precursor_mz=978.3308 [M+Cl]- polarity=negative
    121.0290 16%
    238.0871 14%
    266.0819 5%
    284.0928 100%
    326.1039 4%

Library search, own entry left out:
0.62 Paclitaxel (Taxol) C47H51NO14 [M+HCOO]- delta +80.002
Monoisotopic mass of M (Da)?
943.3626
What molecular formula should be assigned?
C50H57NO17
Assigned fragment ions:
284.0928 C16H14NO4-, 266.0819 C16H12NO3-, 238.0871 C15H12NO2-, 121.0290 C7H5O2-
Chemotaxonomic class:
Lipids and lipid-like molecules / Prenol lipids
Tentative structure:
CC(=O)OC12COC1CC(OC1OCC(O)C(O)C1O)C1(C)C(=O)C(O)C3=C(C)C(OC(=O)C(O)C(NC(=O)c4ccccc4)c4ccccc4)CC(O)(C(OC(=O)c4ccccc4)C21)C3(C)C
Identity:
10-Deacetyl-7-xylosyl Paclitaxel
Known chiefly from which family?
Taxaceae
Which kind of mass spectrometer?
Orbitrap ID-X
Energy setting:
20% (normalized)
